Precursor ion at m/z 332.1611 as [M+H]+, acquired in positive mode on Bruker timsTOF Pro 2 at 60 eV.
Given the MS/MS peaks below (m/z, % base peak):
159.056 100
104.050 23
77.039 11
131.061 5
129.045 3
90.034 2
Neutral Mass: 331.1532
Precursor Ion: C17H22N3O4+
Fragments: 159.056 C9H7N2O+; 131.061 C8H7N2+; 104.050 C7H6N+; 77.039 C6H5+
Diagnostic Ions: 77.039 = phenyl
Formula: C17H21N3O4
Rdbe: 9
Groups: carboxylic acid; amide; benzene ring; pyrazole
Smiles: Cn1nc(C(=O)N(CCC(=O)O)CC2CCCO2)c2ccccc21
Name: 3-[1-(1-methyl-1H-indazol-3-yl)-N-[(oxolan-2-yl)methyl]formamido]propanoic acid
